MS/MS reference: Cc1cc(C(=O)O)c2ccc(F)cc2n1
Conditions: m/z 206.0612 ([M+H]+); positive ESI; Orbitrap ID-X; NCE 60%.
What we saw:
109.0446	9	C7H6F+
113.0395	12
115.0541	29
119.0490	13
133.0447	23
134.0399	13
135.0477	24
136.0556	28
146.0399	46	C9H5FN+
160.0556	21	C10H7FN+
161.0634	66	C10H8FN+
162.0712	100	C10H9FN+
164.0505	22	C9H7FNO+
178.0662	95	C10H9FNO+
206.0611	13	C11H9FNO2+
